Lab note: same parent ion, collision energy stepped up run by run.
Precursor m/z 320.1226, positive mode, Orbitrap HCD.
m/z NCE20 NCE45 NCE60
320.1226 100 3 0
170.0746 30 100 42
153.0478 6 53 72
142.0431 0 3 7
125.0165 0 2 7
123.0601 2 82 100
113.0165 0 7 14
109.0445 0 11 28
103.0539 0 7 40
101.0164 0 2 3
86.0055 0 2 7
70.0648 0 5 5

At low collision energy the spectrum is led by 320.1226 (C16H19FN3OS+); at high energy, 123.0601 (C8H8F+) takes over.
{"adduct": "[M+H]+", "fragments": "170.0746 C7H12N3S+, 153.0478 C7H9N2S+, 123.0601 C8H8F+, 113.0165 C4H5N2S+, 109.0445 C7H6F+, 103.0539 C8H7+", "formula": "C16H18FN3OS", "smiles": "O=C(CCc1ccccc1F)NC1CCN(c2nccs2)C1"}
